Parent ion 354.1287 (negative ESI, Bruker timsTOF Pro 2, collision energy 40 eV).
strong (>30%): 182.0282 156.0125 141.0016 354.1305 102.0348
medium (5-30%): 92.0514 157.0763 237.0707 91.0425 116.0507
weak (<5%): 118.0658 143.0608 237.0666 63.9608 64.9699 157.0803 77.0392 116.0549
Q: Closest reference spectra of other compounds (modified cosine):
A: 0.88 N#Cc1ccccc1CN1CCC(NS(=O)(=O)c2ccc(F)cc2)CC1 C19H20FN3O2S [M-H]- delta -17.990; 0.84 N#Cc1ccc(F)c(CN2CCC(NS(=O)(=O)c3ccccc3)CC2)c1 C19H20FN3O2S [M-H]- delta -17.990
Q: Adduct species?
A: [M-H]-
Q: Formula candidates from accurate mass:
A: C27H17N (-0.3 ppm), C14H24F3N3S2 (-1.1 ppm), C19H21N3O2S (+1.5 ppm), C13H24Cl2FN5O (+5.0 ppm); 72 CHNOPSFCl formulas within 10 ppm
Q: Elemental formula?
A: C19H21N3O2S
Q: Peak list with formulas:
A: 182.0282 C8H8NO2S-, 156.0125 C6H6NO2S-, 141.0016 C6H5O2S-
Q: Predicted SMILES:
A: N1(Cc2cccc(C#N)c2)CCC(NS(=O)(=O)c2ccccc2)CC1
